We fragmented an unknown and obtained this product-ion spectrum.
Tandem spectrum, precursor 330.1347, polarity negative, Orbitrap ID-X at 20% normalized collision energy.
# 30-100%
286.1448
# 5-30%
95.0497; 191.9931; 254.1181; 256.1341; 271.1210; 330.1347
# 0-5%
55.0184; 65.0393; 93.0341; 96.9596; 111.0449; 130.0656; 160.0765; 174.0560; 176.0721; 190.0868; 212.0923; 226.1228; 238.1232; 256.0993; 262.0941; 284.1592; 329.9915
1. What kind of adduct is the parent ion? [M-H]-
2. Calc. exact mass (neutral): 331.1420
3. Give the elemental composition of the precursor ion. C18H20NO5-
4. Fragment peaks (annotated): 286.1448 C17H20NO3-, 271.1210 C16H17NO3-, 256.1341 C16H18NO2-, 254.1181 C16H16NO2-, 95.0497 C6H7O-
5. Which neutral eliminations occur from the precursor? CO2 (carbon dioxide) to 286.1448
6. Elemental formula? C18H21NO5
7. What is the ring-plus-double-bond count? 9
8. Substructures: carboxylic acid; methoxy; tertiary amine; benzene ring; furan
9. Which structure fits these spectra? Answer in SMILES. COc1cc2c(cc1OC)CN(C(C)c1ccc(C(=O)O)o1)CC2
